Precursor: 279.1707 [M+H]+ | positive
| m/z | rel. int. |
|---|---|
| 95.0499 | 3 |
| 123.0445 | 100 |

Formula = C15H22N2O3
Fragments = 123.0445 C7H7O2+
Groups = amide, furan
Smiles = Cc1coc(C)c1C(=O)NCC(=O)NC1CCCCC1
Instrument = Bruker timsTOF Pro 2
Collision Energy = 40 eV
Ccs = 240.7
